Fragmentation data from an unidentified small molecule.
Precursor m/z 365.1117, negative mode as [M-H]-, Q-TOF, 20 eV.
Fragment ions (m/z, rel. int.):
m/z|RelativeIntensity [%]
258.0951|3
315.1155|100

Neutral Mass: 366.1191
Precursor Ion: C18H16F3N2O3-
Fragments: 315.1155 C17H16FN2O3-
Formula: C18H17F3N2O3
Rdbe: 10
Groups: amide; benzene ring; aryl fluoride
Smiles: O=C(CNC(=O)c1ccccc1OC(F)F)NCCc1ccccc1F
